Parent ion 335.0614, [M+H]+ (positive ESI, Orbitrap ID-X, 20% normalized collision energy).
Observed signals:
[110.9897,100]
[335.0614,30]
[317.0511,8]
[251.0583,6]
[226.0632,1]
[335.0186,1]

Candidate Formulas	C16H15ClN2O2S (-0.5 ppm), C9H6F4N8O2 (-2.6 ppm), C13H16ClFN2O3S (-3.9 ppm), C12H13F6O2P (-4.8 ppm); 51 CHNOPSFCl formulas within 5 ppm
Formula	C16H15ClN2O2S
Neutral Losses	H2O (water) to 317.0511
Smiles	O=C(NCC1CC(=O)N(c2ccc(Cl)cc2)C1)c1cccs1
